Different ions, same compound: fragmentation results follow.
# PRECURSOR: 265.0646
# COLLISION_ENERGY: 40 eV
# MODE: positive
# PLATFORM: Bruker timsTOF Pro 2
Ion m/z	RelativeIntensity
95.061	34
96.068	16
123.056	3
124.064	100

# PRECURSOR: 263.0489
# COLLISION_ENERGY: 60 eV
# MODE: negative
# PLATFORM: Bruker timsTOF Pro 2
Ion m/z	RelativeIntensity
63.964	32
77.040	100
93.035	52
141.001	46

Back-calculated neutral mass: 264.0573 from 265.0646 as [M+H]+, 264.0562 from 263.0489 as [M-H]-.
formula: C12H12N2O3S
fragments: from the [M-H]- precursor, 141.001 C6H5O2S-; 93.035 C6H5O-; 77.040 C6H5-; 63.964 O2S-
smiles: Cc1ccc(NS(=O)(=O)c2ccccc2)c(O)n1
